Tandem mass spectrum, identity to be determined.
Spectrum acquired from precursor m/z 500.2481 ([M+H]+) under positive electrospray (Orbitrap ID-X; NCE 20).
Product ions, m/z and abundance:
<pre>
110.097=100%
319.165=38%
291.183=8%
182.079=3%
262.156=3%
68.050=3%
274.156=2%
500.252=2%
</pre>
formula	C23H32F3N5O4
smiles	O=C1NCCC1CC(C#N)NC(=O)C1C2C(CN1C(=O)C(NC(=O)C(F)(F)F)C(C)(C)C)C2(C)C
name	Nirmatrelvir
